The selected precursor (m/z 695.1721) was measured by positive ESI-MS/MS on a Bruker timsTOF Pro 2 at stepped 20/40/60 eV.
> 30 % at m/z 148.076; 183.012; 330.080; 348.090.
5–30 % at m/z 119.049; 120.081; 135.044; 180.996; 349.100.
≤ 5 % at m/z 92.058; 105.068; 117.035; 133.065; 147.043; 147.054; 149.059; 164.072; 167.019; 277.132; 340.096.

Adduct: [2M+H]+
Formula: C17H17NO5S
Precursor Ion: C34H35N2O10S2+
Fragments: 348.090 C17H18NO5S+, 330.080 C17H16NO4S+, 183.012 C8H7O3S+, 180.996 C8H5O3S+, 148.076 C9H10NO+, 135.044 C8H7O2+, 120.081 C8H10N+, 119.049 C8H7O+
Groups: carboxylic acid, sulfonamide, benzene ring
Smiles: O=C(O)c1cccc(CCNS(=O)(=O)c2ccc3c(c2)CCO3)c1
